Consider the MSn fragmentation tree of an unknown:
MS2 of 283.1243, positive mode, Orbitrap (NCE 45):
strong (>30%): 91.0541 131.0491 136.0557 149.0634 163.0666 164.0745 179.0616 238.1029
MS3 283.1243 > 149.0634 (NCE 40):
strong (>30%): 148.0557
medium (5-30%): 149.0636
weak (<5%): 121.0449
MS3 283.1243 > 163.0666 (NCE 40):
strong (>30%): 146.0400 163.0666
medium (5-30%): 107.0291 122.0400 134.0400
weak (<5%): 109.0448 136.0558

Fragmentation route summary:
C17H16FN2O+ -(C8H8NO)-> C9H8FN+
C17H16FN2O+ -(C8H8O)-> C9H8FN2+
ADDUCT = [M+H]+
FORMULA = C17H15FN2O
SMILES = CC1=NC(Cc2ccccc2)C(=O)Nc2ccc(F)cc21
